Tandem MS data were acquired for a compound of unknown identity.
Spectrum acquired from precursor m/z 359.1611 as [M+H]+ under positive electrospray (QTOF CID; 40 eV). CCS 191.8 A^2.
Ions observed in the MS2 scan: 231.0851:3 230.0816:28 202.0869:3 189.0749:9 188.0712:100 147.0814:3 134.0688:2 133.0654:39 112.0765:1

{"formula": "C19H22N2O5", "groups": "carboxylic acid, amide, methoxy, benzene ring, pyrrolidine", "smiles": "COc1ccc(-c2cnc(CCC(=O)N3CCC(C)(C(=O)O)C3)o2)cc1", "name": "1-{3-[5-(4-methoxyphenyl)-1,3-oxazol-2-yl]propanoyl}-3-methylpyrrolidine-3-carboxylic acid"}
